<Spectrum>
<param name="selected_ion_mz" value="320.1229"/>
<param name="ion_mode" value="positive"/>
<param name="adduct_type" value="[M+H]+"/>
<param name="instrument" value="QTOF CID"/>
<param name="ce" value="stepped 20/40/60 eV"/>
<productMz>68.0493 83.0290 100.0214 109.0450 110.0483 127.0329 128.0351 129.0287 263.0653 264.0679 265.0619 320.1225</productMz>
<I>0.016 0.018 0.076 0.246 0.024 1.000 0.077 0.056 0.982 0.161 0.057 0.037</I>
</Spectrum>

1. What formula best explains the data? C16H18FN3OS
2. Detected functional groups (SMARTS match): amide; tertiary amine; benzene ring; thiazole; aryl fluoride
3. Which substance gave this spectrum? N-{5-ethyl-4H,5H,6H,7H-[1,3]thiazolo[5,4-c]pyridin-2-yl}-2-(3-fluorophenyl)acetamide
4. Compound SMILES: s1c(NC(=O)Cc2cccc(F)c2)nc2c1CN(CC)CC2
